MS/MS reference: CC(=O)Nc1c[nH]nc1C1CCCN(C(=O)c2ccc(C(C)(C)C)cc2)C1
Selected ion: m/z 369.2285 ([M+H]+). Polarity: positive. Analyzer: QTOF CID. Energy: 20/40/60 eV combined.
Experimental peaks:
s (above 30% of base peak) at m/z 161.097 [C11H13O+],369.229 [C21H29N4O2+].
m (5-30%) at m/z 91.055,105.071,118.078 [C9H10+],133.102 [C10H13+],146.073 [C8H8N3+],191.130 [C10H15N4+].
w (below 5%) at m/z 309.207 [C19H25N4+],327.218 [C19H27N4O+].
